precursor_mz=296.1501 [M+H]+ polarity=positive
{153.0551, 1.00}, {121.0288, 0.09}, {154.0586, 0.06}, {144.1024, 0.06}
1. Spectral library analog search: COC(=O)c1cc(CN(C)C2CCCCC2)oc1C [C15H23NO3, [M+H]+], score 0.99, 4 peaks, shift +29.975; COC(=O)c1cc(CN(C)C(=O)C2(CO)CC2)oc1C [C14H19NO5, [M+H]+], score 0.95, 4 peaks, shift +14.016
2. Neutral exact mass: 295.1420
3. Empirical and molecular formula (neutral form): C15H21NO5
4. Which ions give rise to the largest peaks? 153.0551 C8H9O3+, 144.1024 C7H14NO2+, 121.0288 C7H5O2+
5. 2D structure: COC(=O)c1cc(CN(C)C(=O)C2(CO)CCC2)oc1C
6. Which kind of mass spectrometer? Bruker timsTOF Pro 2
7. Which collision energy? 20 eV
8. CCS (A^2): 171.4
